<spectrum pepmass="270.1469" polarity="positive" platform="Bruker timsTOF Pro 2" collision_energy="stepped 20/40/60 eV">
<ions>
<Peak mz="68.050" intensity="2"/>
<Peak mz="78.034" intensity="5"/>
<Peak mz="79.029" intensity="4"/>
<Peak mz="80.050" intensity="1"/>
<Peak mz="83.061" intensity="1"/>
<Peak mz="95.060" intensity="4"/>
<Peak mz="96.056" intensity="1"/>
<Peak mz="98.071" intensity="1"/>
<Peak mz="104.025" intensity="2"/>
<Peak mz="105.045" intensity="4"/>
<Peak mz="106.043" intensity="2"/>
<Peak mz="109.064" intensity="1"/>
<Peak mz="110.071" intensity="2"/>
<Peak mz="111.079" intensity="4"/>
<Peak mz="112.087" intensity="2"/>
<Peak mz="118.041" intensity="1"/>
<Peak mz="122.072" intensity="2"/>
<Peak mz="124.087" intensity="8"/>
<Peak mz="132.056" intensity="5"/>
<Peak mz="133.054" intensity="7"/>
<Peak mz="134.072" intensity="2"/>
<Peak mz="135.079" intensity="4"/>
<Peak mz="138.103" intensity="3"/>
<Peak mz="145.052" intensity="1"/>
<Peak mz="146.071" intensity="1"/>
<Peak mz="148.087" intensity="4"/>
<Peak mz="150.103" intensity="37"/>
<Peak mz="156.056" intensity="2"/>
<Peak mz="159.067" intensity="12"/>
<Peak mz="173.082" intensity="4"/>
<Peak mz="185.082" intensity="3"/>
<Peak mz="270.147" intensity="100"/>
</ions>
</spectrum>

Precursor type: [M+H]+. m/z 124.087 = C6H10N3+. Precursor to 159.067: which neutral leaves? C5H9N3. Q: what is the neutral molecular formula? C13H15N7. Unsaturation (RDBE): 10. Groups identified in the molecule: aniline nitrogen, nitrile. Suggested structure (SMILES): CCc1nc2n(n1)CC(Nc1nccnc1C#N)CC2.
